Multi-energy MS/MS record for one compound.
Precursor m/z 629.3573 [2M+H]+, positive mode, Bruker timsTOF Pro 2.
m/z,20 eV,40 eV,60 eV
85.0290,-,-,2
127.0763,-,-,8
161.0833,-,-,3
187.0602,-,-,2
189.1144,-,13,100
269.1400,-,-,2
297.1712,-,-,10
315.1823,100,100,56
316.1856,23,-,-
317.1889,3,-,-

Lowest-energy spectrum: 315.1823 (C17H23N4O2+) on top. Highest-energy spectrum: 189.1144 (C10H13N4+) on top.
{"fragments": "315.1823 C17H23N4O2+; 297.1712 C17H21N4O+; 189.1144 C10H13N4+", "formula": "C17H22N4O2", "smiles": "c1(NC(=O)CCC2CCCO2)cccc(-c2nncn2CC)c1"}
